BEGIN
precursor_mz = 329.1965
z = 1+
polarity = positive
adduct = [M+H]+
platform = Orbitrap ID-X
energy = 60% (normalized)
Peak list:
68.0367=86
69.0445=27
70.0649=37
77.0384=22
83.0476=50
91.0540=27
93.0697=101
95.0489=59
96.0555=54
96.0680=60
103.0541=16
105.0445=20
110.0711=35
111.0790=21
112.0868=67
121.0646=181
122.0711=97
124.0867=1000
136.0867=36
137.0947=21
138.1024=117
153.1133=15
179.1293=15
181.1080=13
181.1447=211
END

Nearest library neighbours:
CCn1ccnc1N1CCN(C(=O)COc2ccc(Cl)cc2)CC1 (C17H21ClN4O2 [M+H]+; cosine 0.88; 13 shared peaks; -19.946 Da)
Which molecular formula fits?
C18H24N4O2
Major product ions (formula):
181.1447 C9H17N4+; 124.0867 C6H10N3+; 121.0646 C8H9O+
Resolved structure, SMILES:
CCn1ccnc1N1CCN(C(=O)C(C)Oc2ccccc2)CC1
